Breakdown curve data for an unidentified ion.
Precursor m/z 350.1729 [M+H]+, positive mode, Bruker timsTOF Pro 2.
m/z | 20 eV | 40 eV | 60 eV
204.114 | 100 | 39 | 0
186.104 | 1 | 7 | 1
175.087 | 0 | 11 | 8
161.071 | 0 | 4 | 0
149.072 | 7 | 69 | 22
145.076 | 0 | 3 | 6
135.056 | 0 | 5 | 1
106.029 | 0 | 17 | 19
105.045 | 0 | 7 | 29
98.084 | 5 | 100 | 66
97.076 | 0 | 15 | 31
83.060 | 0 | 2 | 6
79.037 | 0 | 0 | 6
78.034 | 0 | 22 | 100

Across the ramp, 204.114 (C11H14N3O+) is the base peak at the low end and 78.034 (C5H4N+) at the high end.
Q: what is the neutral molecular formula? C18H19N7O. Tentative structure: O=C(c1ccccn1)N1CCN(Cc2nnnn2-c2ccccc2)CC1.
